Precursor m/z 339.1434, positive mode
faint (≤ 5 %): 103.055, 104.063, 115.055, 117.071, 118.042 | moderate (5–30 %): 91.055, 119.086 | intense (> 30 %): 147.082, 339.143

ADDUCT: [M+H]+
CANDIDATE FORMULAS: C16H17F3N4O (+2.0 ppm), C15H22ClF3N2O (-3.4 ppm), C13H18N6O5 (+6.7 ppm); 57 CHNOPSFCl formulas within 10 ppm
FORMULA: C16H17F3N4O
PRECURSOR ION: C16H18F3N4O+
FRAGMENTS: 147.082 C10H11O+
GROUPS: amide; benzene ring; trifluoromethyl
SMILES: CCCc1ccc(C(=O)N2CCn3c(nnc3C(F)(F)F)C2)cc1
INSTRUMENT: Bruker timsTOF Pro 2
COLLISION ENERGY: stepped 20/40/60 eV
CCS: 179.7
